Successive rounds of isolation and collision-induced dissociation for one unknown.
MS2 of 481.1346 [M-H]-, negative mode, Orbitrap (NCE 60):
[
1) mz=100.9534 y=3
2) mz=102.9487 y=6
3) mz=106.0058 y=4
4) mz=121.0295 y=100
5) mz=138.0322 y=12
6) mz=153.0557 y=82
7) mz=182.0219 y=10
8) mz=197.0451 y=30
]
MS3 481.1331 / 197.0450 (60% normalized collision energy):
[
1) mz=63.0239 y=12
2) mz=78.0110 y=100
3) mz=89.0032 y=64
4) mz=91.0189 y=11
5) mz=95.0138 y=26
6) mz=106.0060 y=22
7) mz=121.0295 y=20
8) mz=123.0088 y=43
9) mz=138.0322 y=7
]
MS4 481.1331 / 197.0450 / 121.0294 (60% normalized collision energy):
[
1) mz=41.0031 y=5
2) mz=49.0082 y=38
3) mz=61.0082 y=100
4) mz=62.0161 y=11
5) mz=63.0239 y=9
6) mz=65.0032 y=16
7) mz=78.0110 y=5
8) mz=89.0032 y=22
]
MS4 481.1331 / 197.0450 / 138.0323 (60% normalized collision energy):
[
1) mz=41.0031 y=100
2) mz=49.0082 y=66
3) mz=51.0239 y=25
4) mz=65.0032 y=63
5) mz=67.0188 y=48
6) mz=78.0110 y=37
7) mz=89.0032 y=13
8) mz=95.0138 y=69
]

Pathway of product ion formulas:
C22H25O12-, minus C13H16O7 gives C9H9O5-, minus C2H4O3 gives C7H5O2-
C22H25O12-, minus C13H16O7 gives C9H9O5-, minus C2H3O2 gives C7H6O3-
FORMULA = C22H26O12
SMILES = C1(CO)OC(Oc2ccc(COC(=O)c3cc(OC)c(O)c(OC)c3)cc2O)C(O)C(O)C1O
